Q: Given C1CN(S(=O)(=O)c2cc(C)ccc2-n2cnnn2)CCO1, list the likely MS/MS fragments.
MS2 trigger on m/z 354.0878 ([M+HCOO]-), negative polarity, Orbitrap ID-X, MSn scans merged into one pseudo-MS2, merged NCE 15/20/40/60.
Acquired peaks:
mz & RA \\
44.9976 & 100 \\
63.9623 & 2 \\
130.0535 & 53 \\
145.0403 & 4 \\
150.0228 & 6 \\
224.0482 & 4 \\
280.0760 & 50 \\
308.0828 & 3 \\
